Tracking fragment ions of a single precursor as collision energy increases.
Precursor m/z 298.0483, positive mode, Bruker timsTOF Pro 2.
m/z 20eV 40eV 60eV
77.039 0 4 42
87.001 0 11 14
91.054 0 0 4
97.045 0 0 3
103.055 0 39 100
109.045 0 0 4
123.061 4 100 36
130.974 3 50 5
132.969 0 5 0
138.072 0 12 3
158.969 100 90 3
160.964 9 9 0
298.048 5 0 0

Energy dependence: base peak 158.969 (C4H3N2OS2+) at low CE -> 103.055 (C8H7+) at high CE.
{"adduct": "[M+H]+", "fragments": "158.969 C4H3N2OS2+; 138.072 C8H9FN+; 130.974 C3H3N2S2+; 123.061 C8H8F+; 103.055 C8H7+; 87.001 C2H3N2S+; 77.039 C6H5+", "formula": "C12H12FN3OS2", "smiles": "O=C(CSc1nncs1)NCCc1ccccc1F", "name": "N-[2-(2-fluorophenyl)ethyl]-2-(1,3,4-thiadiazol-2-ylsulfanyl)acetamide"}
